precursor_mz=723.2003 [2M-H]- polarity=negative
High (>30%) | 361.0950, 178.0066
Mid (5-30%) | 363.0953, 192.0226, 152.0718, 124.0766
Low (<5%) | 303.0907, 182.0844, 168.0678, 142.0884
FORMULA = C18H19ClN2O4
SMILES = O=C(COc1ccc(Cl)c2cccnc12)NC1CCC(C(=O)O)CC1
INSTRUMENT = Bruker timsTOF Pro 2
COLLISION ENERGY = 60 eV
CCS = 255.1
